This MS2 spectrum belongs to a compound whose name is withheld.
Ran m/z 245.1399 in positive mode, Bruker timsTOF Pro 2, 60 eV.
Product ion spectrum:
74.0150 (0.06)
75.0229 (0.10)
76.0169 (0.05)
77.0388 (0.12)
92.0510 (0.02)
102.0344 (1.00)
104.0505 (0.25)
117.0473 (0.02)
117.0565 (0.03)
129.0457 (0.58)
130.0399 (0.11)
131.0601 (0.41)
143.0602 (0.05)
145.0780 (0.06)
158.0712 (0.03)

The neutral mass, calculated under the [M+H]+ assumption, is 245.1399 - 1.0073 = 244.1326 Da.
How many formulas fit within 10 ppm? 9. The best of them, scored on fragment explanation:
C13H16N4O +0.9 ppm, 96%
C10H17FN4O2 -3.8 ppm, 10%
C11H21N2O2P -5.9 ppm, 8%
C13H16N4O was retained as the molecular formula: +0.9 ppm, RDBE 8, best fragment agreement.
Given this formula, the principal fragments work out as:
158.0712 C9H8N3+, loss of C4H9NO
143.0602 C9H7N2+, loss of C4H10N2O
131.0601 C8H7N2+, loss of C5H10N2O
129.0457 C8H5N2+, loss of C5H12N2O
77.0388 C6H5+, loss of C7H12N4O; phenyl
Parts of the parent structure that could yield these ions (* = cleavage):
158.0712 *N(C)c1cnc2ccccc2n1
131.0601 *c1cnc2ccccc2n1
129.0457 *c1cnc2ccccc2n1
The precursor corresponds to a C13H16N4O species with structure CCNC(=O)CN(C)c1cnc2ccccc2n1.
